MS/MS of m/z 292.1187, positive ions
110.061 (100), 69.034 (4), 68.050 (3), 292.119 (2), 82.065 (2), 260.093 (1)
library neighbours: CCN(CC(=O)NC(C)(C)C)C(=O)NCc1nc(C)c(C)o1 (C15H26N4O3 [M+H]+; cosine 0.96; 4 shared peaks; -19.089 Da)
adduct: [M+H]+
neutral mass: 291.1107
formula: C15H17NO5
fragments: 110.061 C6H8NO+
name: methyl 4-[(4,5-dimethyl-1,3-oxazol-2-yl)methoxy]-3-methoxybenzoate
smiles: COC(=O)c1ccc(OCc2nc(C)c(C)o2)c(OC)c1
instrument: Bruker timsTOF Pro 2
collision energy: stepped 20/40/60 eV
ccs: 167.3
